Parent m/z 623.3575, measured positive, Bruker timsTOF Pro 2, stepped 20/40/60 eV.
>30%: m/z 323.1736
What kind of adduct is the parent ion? [2M+Na]+
Which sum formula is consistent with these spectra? C18H24N2O2
